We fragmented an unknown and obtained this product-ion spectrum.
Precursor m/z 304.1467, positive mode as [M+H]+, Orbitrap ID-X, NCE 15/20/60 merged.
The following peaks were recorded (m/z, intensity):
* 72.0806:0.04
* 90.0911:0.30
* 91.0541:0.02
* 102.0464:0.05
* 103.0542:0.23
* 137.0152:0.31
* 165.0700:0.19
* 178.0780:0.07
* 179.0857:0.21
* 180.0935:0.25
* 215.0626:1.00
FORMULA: C18H22ClNO
NAME: Chlorphenoxamine
SMILES: C(C)(OCCN(C)C)(c1ccccc1)c1ccc(Cl)cc1
